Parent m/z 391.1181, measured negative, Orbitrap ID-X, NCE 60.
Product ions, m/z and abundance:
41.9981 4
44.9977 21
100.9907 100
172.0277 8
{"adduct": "[M+HCOO]-", "neutral_mass": "346.1197", "formula": "C17H19ClN4O2", "precursor_ion": "C18H20ClN4O4-", "fragments": "172.0277 C6H7ClN3O-; 100.9907 C3H2ClN2-; 41.9981 CNO-", "diagnostic_ions": "41.9981 = cyanate", "smiles": "CC(=O)N1CCC(NC(=O)CCn2cc(Cl)cn2)c2ccccc21"}
